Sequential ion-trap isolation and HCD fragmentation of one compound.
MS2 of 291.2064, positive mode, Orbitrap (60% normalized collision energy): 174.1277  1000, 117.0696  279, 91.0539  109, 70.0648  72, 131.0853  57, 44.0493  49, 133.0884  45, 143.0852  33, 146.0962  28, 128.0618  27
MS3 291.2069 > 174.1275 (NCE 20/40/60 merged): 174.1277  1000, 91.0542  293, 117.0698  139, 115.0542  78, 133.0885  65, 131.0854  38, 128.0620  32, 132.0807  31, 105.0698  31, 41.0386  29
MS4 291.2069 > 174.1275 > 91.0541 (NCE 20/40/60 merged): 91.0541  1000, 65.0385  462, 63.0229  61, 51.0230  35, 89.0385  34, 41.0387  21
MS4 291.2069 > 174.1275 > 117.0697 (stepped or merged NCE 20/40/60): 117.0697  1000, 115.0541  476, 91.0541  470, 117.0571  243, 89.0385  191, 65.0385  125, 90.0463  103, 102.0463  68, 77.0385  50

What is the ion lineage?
C17H27N2O2+ -(C5H11NO2)-> C12H16N+ -(C5H9N)-> C7H7+
C17H27N2O2+ -(C5H11NO2)-> C12H16N+ -(C3H7N)-> C9H9+
adduct	[M+H]+
formula	C17H26N2O2
smiles	CN1CC(NC(=O)OC(C)(C)C)CC(c2ccccc2)C1
